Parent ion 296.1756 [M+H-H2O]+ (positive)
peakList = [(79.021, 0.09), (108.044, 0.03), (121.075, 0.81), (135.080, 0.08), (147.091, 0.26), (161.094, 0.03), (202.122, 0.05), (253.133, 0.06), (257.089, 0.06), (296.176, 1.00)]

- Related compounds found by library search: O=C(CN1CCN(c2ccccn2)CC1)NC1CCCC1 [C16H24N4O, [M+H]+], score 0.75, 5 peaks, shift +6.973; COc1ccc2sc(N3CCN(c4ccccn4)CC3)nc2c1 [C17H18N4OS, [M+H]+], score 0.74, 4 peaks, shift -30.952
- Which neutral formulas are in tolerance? C18H23N3O2 (-0.4 ppm), C11H23N9S (-2.6 ppm), C11H20FN9O (+4.5 ppm); 13 CHNOPSFCl formulas within 5 ppm
- Top-ranked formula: C18H23N3O2
- Annotate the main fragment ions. 253.133 C16H17N2O+, 202.122 C13H16NO+, 147.091 C9H11N2+, 135.080 C9H11O+, 121.075 C7H9N2+
- Write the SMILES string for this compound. COc1ccc(C(O)CN2CCN(c3ccccn3)CC2)cc1
- Proposed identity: 1-(4-METHOXYPHENYL)-2-[4-(PYRIDIN-2-YL)PIPERAZIN-1-YL]ETHAN-1-OL
- MS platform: Orbitrap ID-X
- CE: NCE 20%
